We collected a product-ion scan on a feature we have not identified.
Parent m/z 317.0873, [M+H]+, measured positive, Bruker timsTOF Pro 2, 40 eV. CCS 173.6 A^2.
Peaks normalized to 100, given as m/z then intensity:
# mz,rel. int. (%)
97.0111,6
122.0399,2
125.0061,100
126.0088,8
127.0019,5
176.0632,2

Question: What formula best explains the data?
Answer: C15H13FN4OS
Question: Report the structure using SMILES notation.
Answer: Cc1ccsc1C(=O)NCc1nc(-c2ccc(F)cc2)n[nH]1
